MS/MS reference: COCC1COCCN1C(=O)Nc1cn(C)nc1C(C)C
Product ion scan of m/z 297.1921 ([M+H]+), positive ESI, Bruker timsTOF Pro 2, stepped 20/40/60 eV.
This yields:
| m/z | rel. int. |
|---|---|
| 81.045 | 3 |
| 96.056 | 3 |
| 100.076 | 5 |
| 124.051 | 48 |
| 132.102 | 13 |
| 166.098 | 100 |
| 297.192 | 38 |
CCS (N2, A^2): 174.0
